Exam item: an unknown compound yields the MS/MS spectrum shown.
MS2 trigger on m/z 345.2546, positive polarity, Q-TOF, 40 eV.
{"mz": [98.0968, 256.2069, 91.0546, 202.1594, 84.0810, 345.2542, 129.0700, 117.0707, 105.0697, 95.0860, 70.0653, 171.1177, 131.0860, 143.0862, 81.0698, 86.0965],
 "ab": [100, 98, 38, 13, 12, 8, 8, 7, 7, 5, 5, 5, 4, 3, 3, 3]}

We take [M+H]+, so the intact neutral weighs 345.2546 - 1.0073 = 344.2473 Da.
With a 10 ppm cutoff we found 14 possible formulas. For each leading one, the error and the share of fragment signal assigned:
C14H32N8S +0.8 ppm, 55%
C21H32N2O2 +2.7 ppm, 100%
C14H29FN8O +7.2 ppm, 87%
C16H30F2N6 -7.8 ppm, 89%
Taking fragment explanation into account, C21H32N2O2 ranks highest (+2.7 ppm; RDBE 7).
Consistent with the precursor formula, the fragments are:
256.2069 C18H26N+, loss of C3H7NO2
202.1594 C14H20N+, loss of C7H13NO2
129.0700 C10H9+, loss of C11H24N2O2
117.0707 C9H9+, loss of C12H24N2O2
105.0697 C8H9+, loss of C13H24N2O2
98.0968 C6H12N+, loss of C15H21NO2
95.0860 C7H11+, loss of C14H22N2O2
91.0546 C7H7+, loss of C14H26N2O2; benzyl/tropylium
84.0810 C5H10N+, loss of C16H23NO2; tetrahydropyridinium (piperidine type)
Hence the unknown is CN(CC(=O)O)C1CCN(CC2CCC(c3ccccc3)CC2)CC1, corresponding to C21H32N2O2.
